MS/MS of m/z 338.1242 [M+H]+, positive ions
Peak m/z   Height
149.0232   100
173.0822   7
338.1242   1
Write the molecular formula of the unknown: C17H15N5O3. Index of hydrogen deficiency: 13. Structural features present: amide; benzene ring; pyrazole. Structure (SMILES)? Cn1cc(-c2nccnc2CNC(=O)c2ccc3c(c2)OCO3)cn1. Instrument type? Orbitrap ID-X. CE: NCE 30%.
